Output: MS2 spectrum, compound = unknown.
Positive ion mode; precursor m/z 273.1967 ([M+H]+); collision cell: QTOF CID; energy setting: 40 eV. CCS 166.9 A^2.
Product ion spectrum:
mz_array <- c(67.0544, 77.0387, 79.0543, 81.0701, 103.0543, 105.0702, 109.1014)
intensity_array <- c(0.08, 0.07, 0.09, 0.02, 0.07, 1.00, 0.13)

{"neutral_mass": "272.1889", "precursor_ion": "C17H25N2O+", "fragments": "109.1014 C8H13+, 105.0702 C8H9+, 79.0543 C6H7+, 77.0387 C6H5+, 67.0544 C5H7+", "diagnostic_ions": "77.0387 = phenyl", "formula": "C17H24N2O", "rdbe": "7", "groups": "urea; benzene ring", "smiles": "CC(NC(=O)NCCC1=CCCCC1)c1ccccc1"}
